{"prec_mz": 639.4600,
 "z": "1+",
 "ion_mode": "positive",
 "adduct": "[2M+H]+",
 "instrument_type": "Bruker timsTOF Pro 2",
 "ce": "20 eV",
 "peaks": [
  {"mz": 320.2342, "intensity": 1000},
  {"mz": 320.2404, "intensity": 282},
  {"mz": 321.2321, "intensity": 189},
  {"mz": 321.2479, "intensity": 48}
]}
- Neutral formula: C18H29N3O2
- Major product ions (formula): 320.2342 C18H30N3O2+
